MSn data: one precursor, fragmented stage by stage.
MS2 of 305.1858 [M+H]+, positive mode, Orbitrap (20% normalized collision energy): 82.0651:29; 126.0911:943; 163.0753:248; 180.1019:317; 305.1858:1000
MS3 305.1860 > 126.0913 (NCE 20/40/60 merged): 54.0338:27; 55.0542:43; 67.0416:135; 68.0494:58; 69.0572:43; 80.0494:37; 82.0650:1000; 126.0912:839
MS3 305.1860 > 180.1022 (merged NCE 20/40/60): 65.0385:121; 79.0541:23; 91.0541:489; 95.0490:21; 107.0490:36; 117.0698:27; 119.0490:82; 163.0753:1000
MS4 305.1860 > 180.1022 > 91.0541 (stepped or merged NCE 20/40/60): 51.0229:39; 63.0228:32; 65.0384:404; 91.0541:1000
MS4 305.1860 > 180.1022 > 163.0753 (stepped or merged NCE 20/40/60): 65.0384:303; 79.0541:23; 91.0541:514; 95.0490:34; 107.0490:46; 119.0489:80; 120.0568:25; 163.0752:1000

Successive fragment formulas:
C17H25N2O3+ -(C10H13NO2)-> C7H12NO+
C17H25N2O3+ -(C7H11NO)-> C10H14NO2+ -(C3H7NO2)-> C7H7+
C17H25N2O3+ -(C7H11NO)-> C10H14NO2+ -(H3N)-> C10H11O2+
Question: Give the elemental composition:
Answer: C17H24N2O3
Question: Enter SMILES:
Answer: O=C(CCC1CCNC1)NCCc1ccc2c(c1)OCCO2
